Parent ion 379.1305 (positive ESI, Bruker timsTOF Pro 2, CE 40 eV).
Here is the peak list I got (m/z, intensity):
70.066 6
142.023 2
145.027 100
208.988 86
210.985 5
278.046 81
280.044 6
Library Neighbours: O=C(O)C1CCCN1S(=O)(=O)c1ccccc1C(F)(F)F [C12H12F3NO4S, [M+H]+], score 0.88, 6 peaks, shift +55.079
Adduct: [M+H]+
Candidate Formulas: C11H16F6N6O2 (-1.8 ppm), C16H21F3N2O3S (+1.9 ppm), C11H20Cl2N10O (+8.9 ppm), C13H23ClF4N4S (-9.5 ppm); 136 CHNOPSFCl formulas within 10 ppm
Formula: C16H21F3N2O3S
Precursor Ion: C16H22F3N2O3S+
Smiles: CCC(C)NC(=O)C1CCCN1S(=O)(=O)c1ccccc1C(F)(F)F
